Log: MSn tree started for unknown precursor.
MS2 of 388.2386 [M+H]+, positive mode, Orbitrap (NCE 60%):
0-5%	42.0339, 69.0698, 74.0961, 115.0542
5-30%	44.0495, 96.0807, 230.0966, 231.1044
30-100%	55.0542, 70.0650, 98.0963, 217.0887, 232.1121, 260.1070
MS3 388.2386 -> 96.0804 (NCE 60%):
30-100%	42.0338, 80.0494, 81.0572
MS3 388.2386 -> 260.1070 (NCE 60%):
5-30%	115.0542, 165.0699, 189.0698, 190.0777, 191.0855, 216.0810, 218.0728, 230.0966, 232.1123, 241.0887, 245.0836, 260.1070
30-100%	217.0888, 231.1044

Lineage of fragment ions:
C25H30N3O+ -(C19H20N2O)-> C6H10N+
C25H30N3O+ -(C7H16N2)-> C18H14NO+
FORMULA	C25H29N3O
NAME	N-methyl-2-(2-methyl-4-phenylquinolin-3-yl)-N-(1-methylpiperidin-4-yl)acetamide
SMILES	Cc1nc2ccccc2c(-c2ccccc2)c1CC(=O)N(C)C1CCN(C)CC1
